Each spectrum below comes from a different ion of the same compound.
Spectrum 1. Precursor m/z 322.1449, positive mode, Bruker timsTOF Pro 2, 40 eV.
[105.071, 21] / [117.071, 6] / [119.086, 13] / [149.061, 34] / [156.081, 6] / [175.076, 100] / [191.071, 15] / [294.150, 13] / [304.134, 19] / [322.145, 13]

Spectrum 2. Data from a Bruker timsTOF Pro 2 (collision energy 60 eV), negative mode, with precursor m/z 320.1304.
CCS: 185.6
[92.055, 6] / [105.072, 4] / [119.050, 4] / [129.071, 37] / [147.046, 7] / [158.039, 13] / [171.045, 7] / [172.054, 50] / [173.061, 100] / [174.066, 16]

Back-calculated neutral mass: 321.1376 from 322.1449 as [M+H]+, 321.1377 from 320.1304 as [M-H]-.
formula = C20H19NO3
fragments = from the [M-H]- precursor, 173.061 C11H9O2-; 172.054 C11H8O2-; 171.045 C11H7O2-; 158.039 C10H6O2-; 129.071 C10H9-
smiles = Cc1ccc(C)c(NC(=O)c2cc(=O)c3c(C)cc(C)cc3o2)c1
name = N-(2,5-dimethylphenyl)-5,7-dimethyl-4-oxo-4H-chromene-2-carboxamide
